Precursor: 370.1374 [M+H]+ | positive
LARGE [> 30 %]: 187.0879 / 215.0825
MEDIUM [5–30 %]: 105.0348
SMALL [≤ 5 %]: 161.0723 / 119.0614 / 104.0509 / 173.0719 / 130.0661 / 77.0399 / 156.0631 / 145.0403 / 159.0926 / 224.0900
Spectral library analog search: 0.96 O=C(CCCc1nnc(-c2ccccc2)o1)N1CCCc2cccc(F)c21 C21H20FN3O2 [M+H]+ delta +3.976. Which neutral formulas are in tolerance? C13H28N3O3PS2 (-2.3 ppm), C20H17F2N3O2 (+3.4 ppm), C13H25Cl2N5O3 (-9.0 ppm); 95 CHNOPSFCl formulas within 10 ppm. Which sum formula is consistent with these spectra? C20H17F2N3O2. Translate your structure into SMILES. c1(F)cc(F)cc2c1CCN2C(=O)CCCc1nnc(-c2ccccc2)o1. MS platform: Bruker timsTOF Pro 2. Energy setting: 40 eV. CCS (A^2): 190.2.
